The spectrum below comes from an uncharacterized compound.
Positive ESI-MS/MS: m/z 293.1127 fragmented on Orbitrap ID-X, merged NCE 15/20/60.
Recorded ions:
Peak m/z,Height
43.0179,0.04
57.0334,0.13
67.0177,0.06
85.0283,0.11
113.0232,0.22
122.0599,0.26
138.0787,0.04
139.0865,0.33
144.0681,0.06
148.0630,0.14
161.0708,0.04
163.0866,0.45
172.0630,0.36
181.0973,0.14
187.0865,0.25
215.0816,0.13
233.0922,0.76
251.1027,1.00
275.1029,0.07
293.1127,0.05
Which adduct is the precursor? [M+H]+
Which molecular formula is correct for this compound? C14H16N2O5
What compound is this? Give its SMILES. C1C(C(=O)O)C1C(=O)Nc1cc(OC)ccc1NC(C)=O
